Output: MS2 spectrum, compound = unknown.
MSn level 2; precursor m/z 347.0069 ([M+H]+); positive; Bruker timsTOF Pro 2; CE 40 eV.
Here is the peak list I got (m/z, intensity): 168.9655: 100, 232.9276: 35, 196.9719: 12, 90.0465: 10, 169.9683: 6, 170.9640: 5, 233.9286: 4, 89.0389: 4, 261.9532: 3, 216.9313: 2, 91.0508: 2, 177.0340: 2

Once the [M+H]+ adduct is accounted for, M = 347.0069 - 1.0073 = 345.9996 Da.
Allowing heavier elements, C12H15BrN2O3S fits at +2.7 ppm (RDBE 6).
Which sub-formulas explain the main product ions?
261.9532 C8H9BrNO2S+, loss of C4H7NO
232.9276 C7H6BrO2S+, loss of C5H10N2O
168.9655 C7H6Br+, loss of C5H10N2O3S
90.0465 C7H6+, loss of C5H10BrN2O3S
89.0389 C7H5+, loss of C5H11BrN2O3S
Substructures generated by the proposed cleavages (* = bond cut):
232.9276 *S(=O)(=O)c1cccc(C)c1Br
168.9655 *c1cccc(C)c1Br
90.0465 *c1cccc(C)c1*
89.0389 *c1cccc(C)c1*
Output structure c1(Br)c(C)cccc1S(=O)(=O)N1CC(NC(C)=O)C1, formula C12H15BrN2O3S.
Isomeric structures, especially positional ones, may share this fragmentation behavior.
